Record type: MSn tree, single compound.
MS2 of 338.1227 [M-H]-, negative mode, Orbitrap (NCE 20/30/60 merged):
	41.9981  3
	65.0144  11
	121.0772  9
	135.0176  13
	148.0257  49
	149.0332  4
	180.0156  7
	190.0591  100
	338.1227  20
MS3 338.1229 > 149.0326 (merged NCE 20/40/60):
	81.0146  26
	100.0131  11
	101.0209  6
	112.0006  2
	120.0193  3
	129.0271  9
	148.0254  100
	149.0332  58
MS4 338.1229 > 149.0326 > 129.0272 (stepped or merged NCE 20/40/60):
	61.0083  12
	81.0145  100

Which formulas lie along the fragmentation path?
C15H15F3N5O- -(C10H11N3O)-> C5H4F3N2- -(FH)-> C5H3F2N2-
Write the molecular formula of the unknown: C15H16F3N5O. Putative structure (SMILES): Cc1cc(NC(=O)N2CCn3nc(C(F)(F)F)cc3C2)cc(C)n1.
